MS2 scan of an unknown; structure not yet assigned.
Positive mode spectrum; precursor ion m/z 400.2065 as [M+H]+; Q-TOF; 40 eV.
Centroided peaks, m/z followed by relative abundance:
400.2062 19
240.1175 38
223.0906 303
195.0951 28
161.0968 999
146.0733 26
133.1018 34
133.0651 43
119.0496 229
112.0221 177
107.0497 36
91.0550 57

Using [M+H]+, the arithmetic 400.2065 - 1.0073 gives 399.1992 Da for M.
formula_candidates=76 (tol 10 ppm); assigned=C22H29N3O2S; error=+2.9 ppm; rdbe=10
Explaining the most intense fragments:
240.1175 C11H18N3OS+, loss of C11H12O
223.0906 C11H15N2OS+, loss of C11H15NO
161.0968 C11H13O+, loss of C11H17N3OS
133.0651 C9H9O+, loss of C13H21N3OS
119.0496 C8H7O+, loss of C14H23N3OS
112.0221 C5H6NS+, loss of C17H24N2O2
91.0550 C7H7+, loss of C15H23N3O2S; benzyl/tropylium
Substructures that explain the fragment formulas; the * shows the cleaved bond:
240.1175 *NC(=O)C1CCN(Cc2csc(C)n2)CC1
223.0906 *C(=O)C1CCN(Cc2csc(C)n2)CC1
161.0968 *C1CC(C)(C)Oc2ccccc21
133.0651 *c1ccccc1OC(*)(C)C
Compound: Cc1nc(CN2CCC(C(=O)NC3CC(C)(C)Oc4ccccc43)CC2)cs1; Formula: C22H29N3O2S
